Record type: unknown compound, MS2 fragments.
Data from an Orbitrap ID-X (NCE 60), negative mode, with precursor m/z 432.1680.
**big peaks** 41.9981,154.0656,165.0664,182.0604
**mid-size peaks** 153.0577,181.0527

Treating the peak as [M-H]- leaves a neutral of 432.1680 + 1.0073 = 433.1753 Da.
How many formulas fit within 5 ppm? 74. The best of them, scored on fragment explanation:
C14H25FN9O4P +0.4 ppm, 100%
C23H23N5O4 +0.6 ppm, 100%
C20H24FN5O5 -2.0 ppm, 100%
C15H27N7O6S +2.1 ppm, 100%
C18H24ClN9O2 +2.6 ppm, 100%
Candidate C23H23N5O4 preferred (+0.6 ppm, RDBE 15); candidates such as C20H24FN5O5 achieve the same coverage only with more heteroatom kinds.
Fragment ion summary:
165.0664 C8H9N2O2-, loss of C15H13N3O2
41.9981 CNO-, loss of C22H22N4O3; cyanate
Interpreted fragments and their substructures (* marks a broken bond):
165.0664 *CC1CCCC12NC(=O)NC2=O
This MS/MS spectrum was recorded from c1(-c2ccc(C)cc2)cc(C(=O)NCC2CCCC23NC(=O)NC3=O)c2c(C)noc2n1, which has the formula C23H23N5O4.
